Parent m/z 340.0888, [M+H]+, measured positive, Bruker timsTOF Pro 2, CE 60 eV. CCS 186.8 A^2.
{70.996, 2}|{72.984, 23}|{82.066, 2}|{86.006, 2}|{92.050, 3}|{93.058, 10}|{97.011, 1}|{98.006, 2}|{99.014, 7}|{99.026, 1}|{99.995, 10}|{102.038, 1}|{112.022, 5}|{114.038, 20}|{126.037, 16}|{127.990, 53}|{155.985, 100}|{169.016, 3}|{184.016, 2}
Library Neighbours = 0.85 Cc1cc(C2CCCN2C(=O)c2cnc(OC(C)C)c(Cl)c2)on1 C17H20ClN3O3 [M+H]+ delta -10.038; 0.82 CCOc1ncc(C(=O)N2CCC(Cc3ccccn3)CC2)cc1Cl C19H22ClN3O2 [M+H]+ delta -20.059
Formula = C15H18ClN3O2S
Fragments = 155.985 C6H3ClNO2+, 127.990 C5H3ClNO+, 126.037 C6H8NS+, 114.038 C5H8NS+, 112.022 C5H6NS+, 99.995 C4H3ClN+, 99.014 C4H5NS+, 93.058 C6H7N+
Smiles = CCOc1ncc(C(=O)N(C)Cc2cnc(CC)s2)cc1Cl
